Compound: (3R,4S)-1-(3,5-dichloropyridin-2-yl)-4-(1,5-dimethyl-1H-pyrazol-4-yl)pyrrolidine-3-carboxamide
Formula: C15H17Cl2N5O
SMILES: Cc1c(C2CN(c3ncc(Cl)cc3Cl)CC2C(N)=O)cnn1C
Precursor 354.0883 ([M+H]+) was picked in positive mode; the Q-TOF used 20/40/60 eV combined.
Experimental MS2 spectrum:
strong (>30%): 109.076 [C6H9N2+] 163.087 [C9H11N2O+] 174.983 [C6H5Cl2N2+] 180.114 [C9H14N3O+] 337.062 [C15H15Cl2N4O+] 354.089 [C15H18Cl2N5O+]
medium (5-30%): 283.052 [C12H13Cl2N4+] 295.052 [C13H13Cl2N4+]
CCS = 180.2
